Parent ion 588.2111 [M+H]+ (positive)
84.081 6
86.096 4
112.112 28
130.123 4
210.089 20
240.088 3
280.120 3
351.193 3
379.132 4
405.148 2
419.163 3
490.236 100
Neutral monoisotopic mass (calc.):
587.2057
Molecular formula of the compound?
C26H31FN7O6P
Note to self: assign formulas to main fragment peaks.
490.236 C26H29FN7O2+, 210.089 C7H17NO4P+, 112.112 C7H14N+
Which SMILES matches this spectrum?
CCN(CCCOc1ccc2c(Nc3cc(CC(=O)Nc4cccc(F)c4)[nH]n3)ncnc2c1)CCOP(=O)(O)O
Name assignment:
Barasertib
Instrument:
Orbitrap ID-X
Which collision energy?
30% (normalized)
